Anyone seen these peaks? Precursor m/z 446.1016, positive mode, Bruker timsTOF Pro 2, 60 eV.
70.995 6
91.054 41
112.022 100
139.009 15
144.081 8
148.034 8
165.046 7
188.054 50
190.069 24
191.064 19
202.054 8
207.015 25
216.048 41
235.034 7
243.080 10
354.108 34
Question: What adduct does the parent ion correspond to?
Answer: [M+H]+
Question: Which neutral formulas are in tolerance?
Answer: C16H21ClF4N3O3P (-0.4 ppm), C21H20FN3O3S2 (+2.9 ppm), C32H15NS (+4.1 ppm), C12H17F6N3O8 (+5.3 ppm), C9H17F6N9OS2 (+9.3 ppm); 297 CHNOPSFCl formulas within 10 ppm
Question: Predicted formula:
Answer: C21H20FN3O3S2
Question: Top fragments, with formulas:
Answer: 188.054 C8H11FNOS+; 112.022 C5H6NS+; 91.054 C7H7+
Question: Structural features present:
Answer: amide; aniline nitrogen; sulfonamide; benzene ring; thiazole; aryl fluoride
Question: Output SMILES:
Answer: Cc1nc(Cc2ccccc2)sc1C(=O)Nc1ccc(F)c(N2CCCS2(=O)=O)c1
